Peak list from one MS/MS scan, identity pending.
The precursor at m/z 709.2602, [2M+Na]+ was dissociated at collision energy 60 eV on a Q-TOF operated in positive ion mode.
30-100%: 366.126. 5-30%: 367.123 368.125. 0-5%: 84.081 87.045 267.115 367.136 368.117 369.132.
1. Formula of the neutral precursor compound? C18H21N3O2S
2. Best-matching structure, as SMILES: CC(=O)N1CCc2cc(C(=O)NC(C)(C)c3nc(C)cs3)ccc21
